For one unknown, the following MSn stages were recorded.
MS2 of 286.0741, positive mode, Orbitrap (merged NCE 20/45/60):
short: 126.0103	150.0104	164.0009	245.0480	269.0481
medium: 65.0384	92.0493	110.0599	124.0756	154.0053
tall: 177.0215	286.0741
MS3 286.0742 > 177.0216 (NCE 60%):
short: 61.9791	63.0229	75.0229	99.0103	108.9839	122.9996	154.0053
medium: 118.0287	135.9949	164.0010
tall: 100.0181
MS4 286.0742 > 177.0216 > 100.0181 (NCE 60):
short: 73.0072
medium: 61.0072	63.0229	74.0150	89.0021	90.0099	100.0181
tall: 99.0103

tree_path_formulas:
C15H13ClN3O+ -(C6H7NO)-> C9H6ClN2+
Determine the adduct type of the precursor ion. [M+H]+
Anyone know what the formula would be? C15H12ClN3O
Putative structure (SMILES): Cc1ccc(-n2c(C)nc3cc(Cl)ccc3c2=O)nc1
